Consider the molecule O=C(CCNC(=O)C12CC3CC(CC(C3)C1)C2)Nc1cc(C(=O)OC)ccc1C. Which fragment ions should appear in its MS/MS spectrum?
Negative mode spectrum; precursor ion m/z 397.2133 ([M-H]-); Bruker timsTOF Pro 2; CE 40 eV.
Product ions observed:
164.072 [100], 218.083 [29], 397.215 [26], 178.124 [20], 149.048 [7], 200.071 [3], 105.059 [3]
Ion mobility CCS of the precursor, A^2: 203.0
